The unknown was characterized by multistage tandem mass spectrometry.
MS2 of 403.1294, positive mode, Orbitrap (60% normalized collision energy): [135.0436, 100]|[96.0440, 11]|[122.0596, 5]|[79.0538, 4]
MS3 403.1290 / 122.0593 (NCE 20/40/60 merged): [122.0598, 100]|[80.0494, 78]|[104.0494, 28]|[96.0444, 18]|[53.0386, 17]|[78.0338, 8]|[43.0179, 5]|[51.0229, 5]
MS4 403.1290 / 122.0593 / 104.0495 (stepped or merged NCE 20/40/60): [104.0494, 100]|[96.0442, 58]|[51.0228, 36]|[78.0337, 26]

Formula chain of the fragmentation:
C23H19N2O5+, minus C16H11NO4 gives C7H8NO+, minus H2O gives C7H6N+
Adduct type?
[M+H]+
What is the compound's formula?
C23H18N2O5
Can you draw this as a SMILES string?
O=C(CC1(O)C(=O)N(Cc2ccc3c(c2)OCO3)c2ccccc21)c1ccccn1
